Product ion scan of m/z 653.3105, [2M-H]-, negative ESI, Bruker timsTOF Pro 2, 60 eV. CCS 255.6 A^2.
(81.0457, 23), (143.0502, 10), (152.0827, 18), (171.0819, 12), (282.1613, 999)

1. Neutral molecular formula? C18H21N3O3
2. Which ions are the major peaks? 282.1613 C17H20N3O-
3. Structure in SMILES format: Cn1nccc1C(NC(=O)CC1CCCc2ccccc21)C(=O)O
4. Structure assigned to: 2-(1-methyl-1H-pyrazol-5-yl)-2-[2-(1,2,3,4-tetrahydronaphthalen-1-yl)acetamido]acetic acid
